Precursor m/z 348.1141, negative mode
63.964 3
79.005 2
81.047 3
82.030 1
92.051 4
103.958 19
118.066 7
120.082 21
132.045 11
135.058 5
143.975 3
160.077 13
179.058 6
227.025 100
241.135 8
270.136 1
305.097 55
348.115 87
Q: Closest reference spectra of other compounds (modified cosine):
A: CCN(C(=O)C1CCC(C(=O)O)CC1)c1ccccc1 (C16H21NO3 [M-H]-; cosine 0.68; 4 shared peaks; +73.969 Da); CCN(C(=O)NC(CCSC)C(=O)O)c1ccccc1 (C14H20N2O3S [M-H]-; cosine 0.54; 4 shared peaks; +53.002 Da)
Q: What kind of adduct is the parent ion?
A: [M-H]-
Q: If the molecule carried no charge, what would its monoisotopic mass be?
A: 349.1209
Q: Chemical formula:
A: C15H19N5O3S
Q: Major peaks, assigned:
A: 160.077 C10H10NO-; 132.045 C8H6NO-; 120.082 C8H10N-; 118.066 C8H8N-; 103.958 C2O3S-
Q: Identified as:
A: 2-[(1-cyclopropyl-1H-1,2,3,4-tetrazol-5-yl)methanesulfonyl]-N-ethyl-N-phenylacetamide
Q: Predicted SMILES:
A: CCN(C(=O)CS(=O)(=O)Cc1nnnn1C1CC1)c1ccccc1
Q: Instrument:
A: Bruker timsTOF Pro 2
Q: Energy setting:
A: 20/40/60 eV combined
Q: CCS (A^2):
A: 182.7
